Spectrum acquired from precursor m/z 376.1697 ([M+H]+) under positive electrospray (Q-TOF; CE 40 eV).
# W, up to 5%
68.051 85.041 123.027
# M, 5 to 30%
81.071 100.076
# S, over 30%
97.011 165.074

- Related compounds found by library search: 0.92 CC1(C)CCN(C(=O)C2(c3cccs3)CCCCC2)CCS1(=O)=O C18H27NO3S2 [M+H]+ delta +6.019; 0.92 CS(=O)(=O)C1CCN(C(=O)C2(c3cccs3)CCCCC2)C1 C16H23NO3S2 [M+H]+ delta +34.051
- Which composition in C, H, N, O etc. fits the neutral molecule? C19H25N3O3S
- Substructures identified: amide; methoxy; pyrrolidine; thiophene
- Structure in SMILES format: COC1CC(c2nnc(C)o2)N(C(=O)C2(c3cccs3)CCCCC2)C1
